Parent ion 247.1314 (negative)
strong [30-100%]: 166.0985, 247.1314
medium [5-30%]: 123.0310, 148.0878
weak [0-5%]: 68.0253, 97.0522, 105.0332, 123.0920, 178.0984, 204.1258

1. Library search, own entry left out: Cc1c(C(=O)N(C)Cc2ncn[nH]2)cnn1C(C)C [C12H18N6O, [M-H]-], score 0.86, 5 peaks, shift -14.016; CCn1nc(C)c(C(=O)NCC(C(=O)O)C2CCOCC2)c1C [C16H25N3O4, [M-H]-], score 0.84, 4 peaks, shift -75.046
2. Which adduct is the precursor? [M-H]-
3. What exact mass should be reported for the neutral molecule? 248.1386
4. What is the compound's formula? C11H16N6O
5. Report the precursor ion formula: C11H15N6O-
6. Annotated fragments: 166.0985 C8H12N3O-; 148.0878 C8H10N3-; 123.0920 C7H11N2-; 123.0310 C4H3N4O-; 97.0522 C3H5N4-
7. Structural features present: amide, pyrazole
8. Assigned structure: CC(C)Cc1cc(C(=O)NCc2nnc[nH]2)[nH]n1
9. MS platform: Bruker timsTOF Pro 2
10. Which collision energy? 20/40/60 eV combined
11. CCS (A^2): 161.9
